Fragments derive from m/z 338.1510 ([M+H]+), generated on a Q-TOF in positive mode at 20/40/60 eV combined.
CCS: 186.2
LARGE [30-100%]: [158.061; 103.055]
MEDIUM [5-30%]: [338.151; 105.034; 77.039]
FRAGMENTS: 158.061 C10H8NO+; 77.039 C6H5+
FORMULA: C19H19N3O3
RDBE: 12
SMILES: COC(=O)C1CCCc2c1cnn2Cc1ncc(-c2ccccc2)o1
